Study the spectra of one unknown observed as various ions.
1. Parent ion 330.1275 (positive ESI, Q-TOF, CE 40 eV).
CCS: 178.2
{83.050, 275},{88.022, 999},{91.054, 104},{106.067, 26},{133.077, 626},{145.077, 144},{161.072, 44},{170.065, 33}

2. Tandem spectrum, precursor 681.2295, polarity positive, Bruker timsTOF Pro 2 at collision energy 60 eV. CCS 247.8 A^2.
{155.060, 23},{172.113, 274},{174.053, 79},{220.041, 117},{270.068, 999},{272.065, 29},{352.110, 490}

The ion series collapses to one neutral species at 329.1202 from 330.1275 as [M+H]+; 329.1201 from 681.2295 as [2M+Na]+.
{"formula": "C17H19N3O2S", "fragments": "from the [2M+Na]+ precursor, 270.068 C12H13N3NaOS+", "smiles": "Cc1ccc(-c2noc(C3CSCN3C(=O)C3CCC3)n2)cc1"}
